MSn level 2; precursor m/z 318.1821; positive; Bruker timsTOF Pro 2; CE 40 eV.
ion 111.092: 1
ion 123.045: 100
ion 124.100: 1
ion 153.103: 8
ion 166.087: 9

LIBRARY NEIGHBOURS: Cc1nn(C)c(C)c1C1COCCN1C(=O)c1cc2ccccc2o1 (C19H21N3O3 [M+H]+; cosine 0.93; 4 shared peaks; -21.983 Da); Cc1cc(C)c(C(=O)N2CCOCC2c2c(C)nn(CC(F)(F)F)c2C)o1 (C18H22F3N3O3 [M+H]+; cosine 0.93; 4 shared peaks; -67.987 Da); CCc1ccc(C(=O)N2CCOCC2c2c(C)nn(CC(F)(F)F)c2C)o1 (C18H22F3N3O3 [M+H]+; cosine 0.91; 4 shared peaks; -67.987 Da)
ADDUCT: [M+H]+
NEUTRAL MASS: 317.1739
FORMULA: C17H23N3O3
FRAGMENTS: 166.087 C9H12NO2+, 153.103 C8H13N2O+, 123.045 C7H7O2+
SMILES: C1OCCN(C(=O)c2ccc(CC)o2)C1c1c(C)nn(C)c1C
